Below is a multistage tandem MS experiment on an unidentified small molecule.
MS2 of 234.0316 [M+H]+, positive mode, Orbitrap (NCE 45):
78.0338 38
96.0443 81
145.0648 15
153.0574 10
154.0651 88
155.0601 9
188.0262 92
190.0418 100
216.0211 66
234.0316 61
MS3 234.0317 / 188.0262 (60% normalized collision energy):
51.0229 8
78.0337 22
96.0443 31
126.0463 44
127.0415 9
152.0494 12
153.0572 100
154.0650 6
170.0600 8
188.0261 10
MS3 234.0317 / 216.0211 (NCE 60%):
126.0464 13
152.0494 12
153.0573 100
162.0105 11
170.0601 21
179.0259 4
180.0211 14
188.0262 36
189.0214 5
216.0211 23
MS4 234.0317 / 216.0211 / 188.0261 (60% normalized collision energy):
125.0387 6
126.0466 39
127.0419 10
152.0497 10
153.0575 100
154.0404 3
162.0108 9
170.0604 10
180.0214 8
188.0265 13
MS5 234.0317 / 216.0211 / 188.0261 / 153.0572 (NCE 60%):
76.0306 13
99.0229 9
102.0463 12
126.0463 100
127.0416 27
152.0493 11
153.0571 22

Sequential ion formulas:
C12H9ClNO2+, minus CH2O2 gives C11H7ClN+
C12H9ClNO2+, minus H2O gives C12H7ClNO+, minus CO gives C11H7ClN+, minus Cl gives C11H7N+
{"formula": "C12H8ClNO2", "smiles": "O=C(O)c1cc(-c2ccccn2)ccc1Cl", "name": "2-chloro-5-(pyridin-2-yl)benzoic acid"}
